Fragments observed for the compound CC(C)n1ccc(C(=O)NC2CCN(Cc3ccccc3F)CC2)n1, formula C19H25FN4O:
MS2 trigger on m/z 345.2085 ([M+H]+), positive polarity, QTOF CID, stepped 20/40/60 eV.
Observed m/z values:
83.029; 4.5 / 95.024; 8.0 "C4H3N2O+" / 109.045; 100.0 "C7H6F+" / 137.071; 5.5 "C7H9N2O+" / 192.119; 33.7 "C12H15FN+" / 345.209; 70.0 "C19H26FN4O+"
Collision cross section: 186.5
